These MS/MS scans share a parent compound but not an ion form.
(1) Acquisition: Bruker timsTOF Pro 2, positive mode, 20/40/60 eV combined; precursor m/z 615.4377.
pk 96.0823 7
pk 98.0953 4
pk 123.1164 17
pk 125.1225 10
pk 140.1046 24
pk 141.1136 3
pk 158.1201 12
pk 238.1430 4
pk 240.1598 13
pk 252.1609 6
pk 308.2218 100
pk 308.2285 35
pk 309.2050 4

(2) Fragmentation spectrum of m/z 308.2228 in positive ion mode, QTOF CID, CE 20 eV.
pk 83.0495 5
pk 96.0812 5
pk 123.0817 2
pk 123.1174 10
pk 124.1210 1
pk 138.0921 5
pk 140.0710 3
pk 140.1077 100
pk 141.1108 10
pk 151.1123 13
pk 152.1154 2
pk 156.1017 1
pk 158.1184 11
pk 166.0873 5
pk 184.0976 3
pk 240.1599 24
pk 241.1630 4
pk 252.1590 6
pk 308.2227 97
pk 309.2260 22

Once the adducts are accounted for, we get 307.2152 from 615.4377 as [2M+H]+; 307.2155 from 308.2228 as [M+H]+.
1. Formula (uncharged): C18H29NO3
2. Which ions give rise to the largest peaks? from the [2M+H]+ precursor, 308.2218 C18H30NO3+, 240.1598 C13H22NO3+, 140.1046 C8H14NO+, 123.1164 C9H15+, 96.0823 C6H10N+
3. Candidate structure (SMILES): CC(C)=CC1C(C(=O)N2CCCC(CCC(=O)O)C2)C1(C)C
